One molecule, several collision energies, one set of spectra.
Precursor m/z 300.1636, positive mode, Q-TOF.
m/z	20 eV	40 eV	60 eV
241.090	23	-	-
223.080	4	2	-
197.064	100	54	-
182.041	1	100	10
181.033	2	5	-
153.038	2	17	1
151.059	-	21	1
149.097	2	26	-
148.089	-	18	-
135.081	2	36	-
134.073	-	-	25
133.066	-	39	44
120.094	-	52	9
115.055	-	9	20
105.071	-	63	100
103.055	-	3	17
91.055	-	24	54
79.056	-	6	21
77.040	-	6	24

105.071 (C8H9+) becomes the base peak at high energy, while 197.064 (C10H13O2S+) holds that role at low energy.
The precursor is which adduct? [M+H]+
Interpreted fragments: 241.090 C12H17O3S+, 197.064 C10H13O2S+, 182.041 C9H10O2S+, 153.038 C8H9OS+, 151.059 C9H11S+, 149.097 C10H13O+, 148.089 C10H12O+, 135.081 C9H11O+
From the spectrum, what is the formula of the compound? C15H25NO3S
Assigned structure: CCOc1cc(C)c(C(C)C)cc1S(=O)(=O)NC(C)C
